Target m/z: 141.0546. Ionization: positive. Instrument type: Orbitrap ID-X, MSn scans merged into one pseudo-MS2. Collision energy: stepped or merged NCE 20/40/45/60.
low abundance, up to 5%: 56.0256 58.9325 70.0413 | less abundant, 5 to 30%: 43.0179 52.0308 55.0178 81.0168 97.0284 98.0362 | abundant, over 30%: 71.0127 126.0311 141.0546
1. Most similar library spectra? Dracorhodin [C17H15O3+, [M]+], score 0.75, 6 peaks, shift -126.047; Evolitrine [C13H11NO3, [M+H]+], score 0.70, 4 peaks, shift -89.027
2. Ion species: [M+H]+
3. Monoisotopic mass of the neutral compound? 140.0473
4. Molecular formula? C7H8O3
5. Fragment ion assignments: 126.0311 C6H6O3+, 98.0362 C5H6O2+, 97.0284 C5H5O2+, 52.0308 C4H4+
6. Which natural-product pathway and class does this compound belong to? Polyketides > Cyclic polyketides
7. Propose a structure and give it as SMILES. CCc1occc(=O)c1O
8. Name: Ethyl maltol
9. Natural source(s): Mangifera indica
